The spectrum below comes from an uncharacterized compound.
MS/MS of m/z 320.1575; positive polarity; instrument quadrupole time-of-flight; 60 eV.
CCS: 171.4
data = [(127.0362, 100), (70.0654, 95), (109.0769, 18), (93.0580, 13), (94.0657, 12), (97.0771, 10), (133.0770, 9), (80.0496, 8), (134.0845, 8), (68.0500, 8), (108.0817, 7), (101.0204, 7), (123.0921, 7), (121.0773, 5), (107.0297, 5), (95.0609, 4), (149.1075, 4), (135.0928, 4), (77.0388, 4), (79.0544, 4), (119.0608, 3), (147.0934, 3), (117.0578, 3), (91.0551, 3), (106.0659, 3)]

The [M+H]+ assignment implies a neutral mass of 320.1575 - 1.0073 = 319.1502 Da.
29 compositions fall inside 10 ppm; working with C17H19F2N3O (+1.9 ppm; RDBE 9).
Breaking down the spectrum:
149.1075 C9H13N2+, loss of C8H7F2NO
127.0362 C7H5F2+, loss of C10H15N3O
123.0921 C7H11N2+, loss of C10H9F2NO
107.0297 C7H4F+, loss of C10H16FN3O
97.0771 C5H9N2+, loss of C12H11F2NO
94.0657 C6H8N+, loss of C11H12F2N2O
80.0496 C5H6N+, loss of C12H14F2N2O
70.0654 C4H8N+, loss of C13H12F2N2O; pyrrolinium (proline/pyrrolidine immonium)
68.0500 C4H6N+, loss of C13H14F2N2O
Likely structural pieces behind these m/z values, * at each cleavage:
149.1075 *CCCC(*)c1c(C)n[nH]c1C
127.0362 *Cc1ccc(F)c(F)c1
123.0921 *CC(*)c1c(C)n[nH]c1C
97.0771 *c1c(C)n[nH]c1C
The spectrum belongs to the C17H19F2N3O compound Cc1n[nH]c(C)c1C1CCCN1C(=O)Cc1ccc(F)c(F)c1.
